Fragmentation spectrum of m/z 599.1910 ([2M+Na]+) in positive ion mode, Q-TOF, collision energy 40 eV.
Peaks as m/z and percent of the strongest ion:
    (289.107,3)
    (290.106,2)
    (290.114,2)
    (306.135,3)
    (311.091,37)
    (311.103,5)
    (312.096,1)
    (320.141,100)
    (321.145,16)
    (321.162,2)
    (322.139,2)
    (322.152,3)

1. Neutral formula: C14H13FN4O2
2. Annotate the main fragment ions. 311.091 C14H13FN4NaO2+
